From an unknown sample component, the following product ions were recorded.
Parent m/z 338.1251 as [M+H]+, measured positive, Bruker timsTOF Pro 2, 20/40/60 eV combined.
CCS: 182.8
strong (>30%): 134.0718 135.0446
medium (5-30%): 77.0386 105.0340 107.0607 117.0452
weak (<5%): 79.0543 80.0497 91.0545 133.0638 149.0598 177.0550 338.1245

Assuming [M+H]+, what neutral mass results? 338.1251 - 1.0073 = 337.1178 Da.
Candidates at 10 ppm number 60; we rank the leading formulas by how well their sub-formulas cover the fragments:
C17H15N5O3 +1.0 ppm, 100%
C14H16FN5O4 -2.4 ppm, 100%
C12H16ClN9O +3.5 ppm, 100%
C15H20N3O4P -3.9 ppm, 100%
Rather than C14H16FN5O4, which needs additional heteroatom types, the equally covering C17H15N5O3 is selected (+1.0 ppm, RDBE 13).
Fragment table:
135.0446 C8H7O2+, loss of C9H9N5O; methylenedioxybenzyl or methoxybenzoyl
133.0638 C9H9O+, loss of C8H7N5O2
105.0340 C7H5O+, loss of C10H11N5O2
79.0543 C6H7+, loss of C11H9N5O3
77.0386 C6H5+, loss of C11H11N5O3; phenyl
Portions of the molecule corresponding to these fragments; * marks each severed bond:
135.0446 *Cc1ccc2c(c1)OCO2
79.0543 *c1cccc(*)c1
77.0386 *c1cccc(*)c1
Best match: c1(CCC(=O)Nc2cccc(-n3cnnn3)c2)ccc2c(c1)OCO2 [C17H15N5O3]
